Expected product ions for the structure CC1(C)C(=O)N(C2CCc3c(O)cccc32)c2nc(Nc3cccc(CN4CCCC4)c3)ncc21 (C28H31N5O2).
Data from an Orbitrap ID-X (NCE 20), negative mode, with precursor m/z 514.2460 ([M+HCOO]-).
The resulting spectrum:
strong (>30%): 336.1813 468.2388 [C28H30N5O2-]
weak (<5%): 44.9977 131.0496 [C9H7O-]
